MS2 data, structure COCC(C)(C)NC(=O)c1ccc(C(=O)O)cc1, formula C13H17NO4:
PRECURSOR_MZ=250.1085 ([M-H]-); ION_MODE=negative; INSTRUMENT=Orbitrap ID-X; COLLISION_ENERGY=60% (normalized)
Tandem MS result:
m/z 41.9981 (I 1.00) <CNO->
m/z 102.0344 (I 0.35) <C7H4N->
m/z 206.1171 (I 0.28)
